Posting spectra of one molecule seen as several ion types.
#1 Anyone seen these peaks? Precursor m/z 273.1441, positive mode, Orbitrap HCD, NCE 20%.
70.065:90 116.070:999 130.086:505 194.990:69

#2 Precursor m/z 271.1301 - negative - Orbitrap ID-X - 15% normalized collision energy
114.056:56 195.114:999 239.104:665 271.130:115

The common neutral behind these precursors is 272.1368 from 273.1441 as [M+H]+; 272.1374 from 271.1301 as [M-H]-.
1. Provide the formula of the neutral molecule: C12H20N2O5
2. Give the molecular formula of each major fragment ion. from the [M-H]- precursor, 239.104 C11H15N2O4-; 195.114 C10H15N2O2-; 114.056 C5H8NO2-
3. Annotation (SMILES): COC(=O)NC(C(=O)N1CCCC1C(=O)O)C(C)C
